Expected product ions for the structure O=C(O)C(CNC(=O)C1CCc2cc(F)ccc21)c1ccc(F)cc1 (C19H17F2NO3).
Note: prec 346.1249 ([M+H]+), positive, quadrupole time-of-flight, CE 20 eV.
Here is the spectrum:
STRONG: [135.0611 / 138.0721 / 184.0778 / 300.1205 / 328.1155]
MEDIUM: [164.0880 / 166.0671 / 192.0829 / 346.1260]
